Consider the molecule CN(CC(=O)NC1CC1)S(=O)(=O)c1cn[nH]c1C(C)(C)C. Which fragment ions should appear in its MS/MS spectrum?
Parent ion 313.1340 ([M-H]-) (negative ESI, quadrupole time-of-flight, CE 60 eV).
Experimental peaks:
# over 30%
107.061 [C6H7N2-]
# 5 to 30%
121.077 [C7H9N2-] / 123.093 [C7H11N2-]
Collision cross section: 166.8
